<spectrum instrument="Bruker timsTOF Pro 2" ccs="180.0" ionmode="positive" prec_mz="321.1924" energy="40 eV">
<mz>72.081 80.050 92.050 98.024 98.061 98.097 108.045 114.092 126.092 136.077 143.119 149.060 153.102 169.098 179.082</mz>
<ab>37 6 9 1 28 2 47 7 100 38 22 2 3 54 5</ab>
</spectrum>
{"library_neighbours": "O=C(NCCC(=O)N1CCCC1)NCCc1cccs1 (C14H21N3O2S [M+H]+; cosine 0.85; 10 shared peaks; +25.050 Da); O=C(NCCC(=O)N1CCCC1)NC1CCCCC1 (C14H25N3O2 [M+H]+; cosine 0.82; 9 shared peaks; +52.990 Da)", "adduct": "[M+H]+", "formula": "C16H24N4O3", "fragments": "169.098 C8H13N2O2+, 143.119 C7H15N2O+, 136.077 C8H10NO+, 126.092 C7H12NO+, 108.045 C6H6NO+, 98.061 C5H8NO+, 92.050 C6H6N+, 72.081 C4H10N+", "smiles": "c1cnc(OCC)c(CNC(=O)NCCC(=O)N2CCCC2)c1", "name": "1-[(2-ethoxypyridin-3-yl)methyl]-3-[3-oxo-3-(pyrrolidin-1-yl)propyl]urea"}
